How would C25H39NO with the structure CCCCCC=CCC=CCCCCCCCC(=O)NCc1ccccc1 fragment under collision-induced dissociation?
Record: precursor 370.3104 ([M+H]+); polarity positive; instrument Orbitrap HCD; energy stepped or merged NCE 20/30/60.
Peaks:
[55.0541,3%] = C4H7+ | [65.0383,2%] = C5H5+ | [69.0697,3%] = C5H9+ | [83.0855,2%] = C6H11+ | [91.0540,100%] = C7H7+ | [106.0649,3%] = C7H8N+ | [108.0805,20%] = C7H10N+ | [370.3103,16%] = C25H40NO+
